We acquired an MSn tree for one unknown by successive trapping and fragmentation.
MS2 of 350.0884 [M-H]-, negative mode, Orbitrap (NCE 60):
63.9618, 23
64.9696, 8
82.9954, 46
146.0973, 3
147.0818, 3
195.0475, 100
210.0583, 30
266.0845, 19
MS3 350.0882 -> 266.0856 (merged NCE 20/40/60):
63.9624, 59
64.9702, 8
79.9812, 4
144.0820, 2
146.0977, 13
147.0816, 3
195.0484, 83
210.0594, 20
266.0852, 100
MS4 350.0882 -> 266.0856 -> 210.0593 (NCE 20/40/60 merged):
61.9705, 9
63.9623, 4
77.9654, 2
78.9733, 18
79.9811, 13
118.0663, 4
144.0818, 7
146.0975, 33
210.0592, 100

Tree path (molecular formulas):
C17H20NO3S2- -(C4H4S)-> C13H16NO3S- -(C3H4O)-> C10H12NO2S-
- Predicted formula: C17H21NO3S2
- What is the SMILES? CC(O)(CNS(=O)(=O)c1ccc2c(c1)CCCC2)c1cccs1
